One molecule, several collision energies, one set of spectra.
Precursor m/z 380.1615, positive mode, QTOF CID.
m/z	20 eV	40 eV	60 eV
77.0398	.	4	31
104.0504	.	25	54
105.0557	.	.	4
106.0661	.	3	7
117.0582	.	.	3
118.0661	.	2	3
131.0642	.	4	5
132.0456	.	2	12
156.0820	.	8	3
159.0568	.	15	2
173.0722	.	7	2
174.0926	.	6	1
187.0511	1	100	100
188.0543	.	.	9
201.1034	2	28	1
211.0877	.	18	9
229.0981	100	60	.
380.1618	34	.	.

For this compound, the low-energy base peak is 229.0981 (C13H13N2O2+) and the high-energy base peak is 187.0511 (C10H7N2O2+).
Ion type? [M+H]+
Formula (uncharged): C21H21N3O4
What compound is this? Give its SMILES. CCCOc1cn(-c2ccccc2)nc1C(=O)Nc1ccc2c(c1)OCCO2
